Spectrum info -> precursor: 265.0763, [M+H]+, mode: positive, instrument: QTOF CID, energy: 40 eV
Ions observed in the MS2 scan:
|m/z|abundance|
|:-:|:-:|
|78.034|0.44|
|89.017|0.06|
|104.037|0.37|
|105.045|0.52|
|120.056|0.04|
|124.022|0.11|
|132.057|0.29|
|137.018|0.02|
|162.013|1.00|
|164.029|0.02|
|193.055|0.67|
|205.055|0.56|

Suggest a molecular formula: C11H12N4O2S. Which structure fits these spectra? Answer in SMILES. CN(CCC(=O)O)c1nnc(-c2ccccn2)s1.
